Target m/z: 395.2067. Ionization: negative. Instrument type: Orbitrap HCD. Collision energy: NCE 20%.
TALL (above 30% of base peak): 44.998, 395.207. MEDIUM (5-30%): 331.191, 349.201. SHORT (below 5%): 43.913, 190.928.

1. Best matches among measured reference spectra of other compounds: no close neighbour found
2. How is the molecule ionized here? [M+HCOO]-
3. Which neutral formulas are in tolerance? C21H31FOS (+1.5 ppm), C20H30O5 (-2.4 ppm), C16H26F4N4 (-2.5 ppm), C13H30N6O3S (-4.3 ppm), C18H29F3O3 (+4.6 ppm); 12 CHNOPSFCl formulas within 5 ppm
4. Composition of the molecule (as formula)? C20H30O5
5. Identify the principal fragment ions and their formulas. 349.201 C20H29O5-; 331.191 C20H27O4-
6. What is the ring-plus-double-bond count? 6
7. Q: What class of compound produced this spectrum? Diterpenoids
8. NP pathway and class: Terpenoids / Diterpenoids
9. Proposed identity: kamebakaurin
10. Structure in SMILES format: C=C1C(=O)C23C(O)CC4C(C)(C)CCC(O)C4(CO)C2CCC1C3O
11. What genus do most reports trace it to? Isodon
